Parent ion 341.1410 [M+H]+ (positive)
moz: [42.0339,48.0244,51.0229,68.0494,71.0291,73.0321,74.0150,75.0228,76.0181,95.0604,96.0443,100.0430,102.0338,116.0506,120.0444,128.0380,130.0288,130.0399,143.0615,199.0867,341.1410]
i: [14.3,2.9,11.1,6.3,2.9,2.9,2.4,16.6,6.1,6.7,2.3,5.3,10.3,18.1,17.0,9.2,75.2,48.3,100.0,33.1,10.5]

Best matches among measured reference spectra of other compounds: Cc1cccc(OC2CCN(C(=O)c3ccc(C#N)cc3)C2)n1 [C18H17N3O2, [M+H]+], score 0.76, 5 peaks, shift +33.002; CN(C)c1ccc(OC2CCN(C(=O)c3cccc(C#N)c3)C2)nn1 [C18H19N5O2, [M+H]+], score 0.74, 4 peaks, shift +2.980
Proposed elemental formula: C18H17FN4O2
Product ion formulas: 199.0867 C12H11N2O+; 143.0615 C6H8FN2O+; 130.0288 C8H4NO+; 120.0444 C7H6NO+; 102.0338 C7H4N+; 75.0228 C6H3+; 51.0229 C4H3+; 42.0339 C2H4N+
Structural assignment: CCc1ncnc(OC2CCN(C(=O)c3cccc(C#N)c3)C2)c1F
Instrument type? Orbitrap ID-X, MSn scans merged into one pseudo-MS2
CE: NCE 15/20/40/60 merged
